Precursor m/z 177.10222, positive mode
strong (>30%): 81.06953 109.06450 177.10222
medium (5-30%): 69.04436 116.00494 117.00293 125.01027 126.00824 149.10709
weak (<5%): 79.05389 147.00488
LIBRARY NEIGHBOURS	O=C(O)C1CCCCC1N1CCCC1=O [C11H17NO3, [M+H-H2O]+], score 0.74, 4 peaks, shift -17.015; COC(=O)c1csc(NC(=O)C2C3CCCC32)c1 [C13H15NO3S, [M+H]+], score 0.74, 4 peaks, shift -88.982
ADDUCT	[M+H-H2O]+
FORMULA	C10H14N2O2
FRAGMENTS	149.10709 C9H13N2+, 109.06450 C7H9O+, 81.06953 C6H9+, 69.04436 C3H5N2+
SMILES	C1CCCC(C(=O)O)C1n1cccn1
INSTRUMENT	Orbitrap ID-X
COLLISION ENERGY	NCE 20
